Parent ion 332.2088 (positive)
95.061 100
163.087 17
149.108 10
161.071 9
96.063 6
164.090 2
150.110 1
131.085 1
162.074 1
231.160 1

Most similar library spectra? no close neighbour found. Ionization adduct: [M+H]+. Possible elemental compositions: C17H25N5O2 (+2.1 ppm), C14H29ClF3N3 (+4.0 ppm), C11H27F2N5O4 (-4.8 ppm), C12H23F2N9 (-8.8 ppm); 16 CHNOPSFCl formulas within 10 ppm. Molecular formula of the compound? C17H25N5O2. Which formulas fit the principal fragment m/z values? 163.087 C9H11N2O+; 161.071 C9H9N2O+; 95.061 C5H7N2+. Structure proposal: COCCN(Cc1ccnn1C)C(=O)c1nn(C)c2c1CCCC2. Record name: N-(2-methoxyethyl)-1-methyl-N-[(1-methyl-1H-pyrazol-5-yl)methyl]-4,5,6,7-tetrahydro-1H-indazole-3-carboxamide. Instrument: Bruker timsTOF Pro 2. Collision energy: 40 eV. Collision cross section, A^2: 185.2.
